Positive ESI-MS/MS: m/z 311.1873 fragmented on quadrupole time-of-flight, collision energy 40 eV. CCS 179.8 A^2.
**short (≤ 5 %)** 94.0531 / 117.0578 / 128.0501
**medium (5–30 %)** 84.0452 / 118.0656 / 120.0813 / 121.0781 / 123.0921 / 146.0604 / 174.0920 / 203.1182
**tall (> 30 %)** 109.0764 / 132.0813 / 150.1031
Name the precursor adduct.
[M+H]+
Write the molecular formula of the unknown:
C18H22N4O
SMILES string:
Cn1cnc2c1CCN(CCC(=O)N1CCc3ccccc31)C2
